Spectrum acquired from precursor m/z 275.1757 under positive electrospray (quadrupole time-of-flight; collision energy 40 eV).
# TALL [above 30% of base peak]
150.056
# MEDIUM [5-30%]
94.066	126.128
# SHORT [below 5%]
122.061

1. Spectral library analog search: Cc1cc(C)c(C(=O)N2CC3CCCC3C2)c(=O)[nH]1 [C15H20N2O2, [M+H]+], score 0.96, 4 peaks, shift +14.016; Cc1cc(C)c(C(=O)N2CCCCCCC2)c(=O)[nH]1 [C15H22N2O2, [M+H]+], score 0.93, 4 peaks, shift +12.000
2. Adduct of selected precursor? [M+H]+
3. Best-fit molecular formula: C16H22N2O2
4. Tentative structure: Cc1cc(C)c(C(=O)N2CC3CCCCC3C2)c(=O)[nH]1
